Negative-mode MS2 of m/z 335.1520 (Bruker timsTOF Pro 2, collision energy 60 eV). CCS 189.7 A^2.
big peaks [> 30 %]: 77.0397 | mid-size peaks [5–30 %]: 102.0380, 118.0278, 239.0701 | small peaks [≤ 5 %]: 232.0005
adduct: [M-H]-
candidate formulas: C14H23F3N4S (-0.8 ppm), C19H20N4O2 (+1.9 ppm), C14H26FN2O4P (-6.4 ppm), C16H21F5N2 (-9.6 ppm); 44 CHNOPSFCl formulas within 10 ppm
formula: C19H20N4O2
fragments: 77.0397 C6H5-
smiles: O=C(Nc1cnn(-c2ccccc2)c1)NC(CCO)c1ccccc1
